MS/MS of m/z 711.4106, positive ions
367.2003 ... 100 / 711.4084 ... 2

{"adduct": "[2M+Na]+", "formula": "C20H28N2O3", "rdbe": "8", "instrument": "Bruker timsTOF Pro 2", "collision_energy": "stepped 20/40/60 eV", "ccs": "267.7"}
